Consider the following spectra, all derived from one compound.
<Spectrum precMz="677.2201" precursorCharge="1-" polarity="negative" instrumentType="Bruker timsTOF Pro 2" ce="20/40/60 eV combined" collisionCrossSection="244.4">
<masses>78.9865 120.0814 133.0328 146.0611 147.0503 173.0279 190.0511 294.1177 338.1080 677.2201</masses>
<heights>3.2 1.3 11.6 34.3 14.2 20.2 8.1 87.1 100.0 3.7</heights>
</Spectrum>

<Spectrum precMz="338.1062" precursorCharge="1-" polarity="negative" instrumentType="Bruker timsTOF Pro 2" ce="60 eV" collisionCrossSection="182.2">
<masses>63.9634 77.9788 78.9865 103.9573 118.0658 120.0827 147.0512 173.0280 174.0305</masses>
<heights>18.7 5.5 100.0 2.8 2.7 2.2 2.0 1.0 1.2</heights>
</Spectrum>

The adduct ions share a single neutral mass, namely 339.1137 from 677.2201 as [2M-H]-; 339.1135 from 338.1062 as [M-H]-.
FORMULA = C16H21NO5S
FRAGMENTS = from the [2M-H]- precursor, 338.1080 C16H20NO5S-, 294.1177 C15H20NO3S-, 173.0279 C7H9O3S-, 147.0503 C6H11O2S-, 146.0611 C9H8NO-
SMILES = OC(=O)C(C)c1cccc(NC(=O)CS(=O)(=O)C2CCCC2)c1
